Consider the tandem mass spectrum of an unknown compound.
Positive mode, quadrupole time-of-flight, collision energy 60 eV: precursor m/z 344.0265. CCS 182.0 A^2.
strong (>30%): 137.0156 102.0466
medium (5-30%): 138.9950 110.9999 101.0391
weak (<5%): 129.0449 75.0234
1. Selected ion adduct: [M+H]+
2. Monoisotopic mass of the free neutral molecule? 343.0182
3. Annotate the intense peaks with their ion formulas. 110.9999 C6H4Cl+
4. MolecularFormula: C16H10ClN3O2S
5. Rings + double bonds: 13
6. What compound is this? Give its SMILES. O=c1c2sccc2ncn1Cc1ncc(-c2ccc(Cl)cc2)o1
